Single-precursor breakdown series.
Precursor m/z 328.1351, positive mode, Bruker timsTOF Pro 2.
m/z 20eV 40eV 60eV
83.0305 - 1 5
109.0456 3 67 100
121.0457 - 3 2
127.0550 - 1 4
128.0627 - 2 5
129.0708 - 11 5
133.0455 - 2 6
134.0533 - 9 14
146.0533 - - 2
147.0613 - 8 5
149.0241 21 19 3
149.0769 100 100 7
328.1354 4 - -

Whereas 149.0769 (C10H10F+) is the most intense fragment under gentle conditions, 109.0456 (C7H6F+) prevails under harsh ones.
ADDUCT: [M+H]+
FRAGMENTS: 149.0769 C10H10F+; 149.0241 C8H5O3+; 134.0533 C9H7F+; 109.0456 C7H6F+
FORMULA: C19H18FNO3
SMILES: CN(C(=O)c1cccc2c1OCO2)C(c1ccc(F)cc1)C1CC1
